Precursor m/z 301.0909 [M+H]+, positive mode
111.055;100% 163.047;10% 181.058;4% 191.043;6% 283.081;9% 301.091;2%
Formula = C12H11F3N4O2
Fragments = 283.081 C12H10F3N4O+, 191.043 C7H6F3N2O+, 163.047 C6H6F3N2+, 111.055 C5H7N2O+
Smiles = O=C(Cc1ccn(CC(F)(F)F)n1)Nc1ncccc1O
Instrument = Orbitrap ID-X
Collision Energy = 30% (normalized)
